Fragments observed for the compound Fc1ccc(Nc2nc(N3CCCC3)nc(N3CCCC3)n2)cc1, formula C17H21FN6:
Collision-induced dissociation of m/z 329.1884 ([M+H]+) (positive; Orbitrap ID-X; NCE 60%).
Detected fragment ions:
STRONG (over 30%): 97.0759 329.1882 [C17H22FN6+] 122.0712 70.0650 [C4H8N+] 233.1198 | MEDIUM (5 to 30%): 72.0806 [C4H10N+] 162.0461 55.0290 164.0618 327.1727 287.1417 [C14H16FN6+] 55.0542 [C4H7+]
